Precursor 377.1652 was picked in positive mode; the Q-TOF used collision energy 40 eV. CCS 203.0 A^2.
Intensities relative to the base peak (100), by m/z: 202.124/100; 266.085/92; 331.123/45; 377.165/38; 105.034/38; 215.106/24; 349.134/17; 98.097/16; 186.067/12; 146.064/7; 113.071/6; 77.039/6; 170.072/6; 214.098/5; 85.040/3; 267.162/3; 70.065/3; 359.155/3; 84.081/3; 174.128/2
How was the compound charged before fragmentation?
[M+H]+
Which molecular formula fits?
C18H24N4O3S
What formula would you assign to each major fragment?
331.123 C16H19N4O2S+; 266.085 C13H16NO3S+; 105.034 C7H5O+
Neutral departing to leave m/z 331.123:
C2H6O
Assigned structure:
C1CCCCN(S(=O)(=O)c2ccc(C(=O)Nc3ccnn3CC)cc2)C1
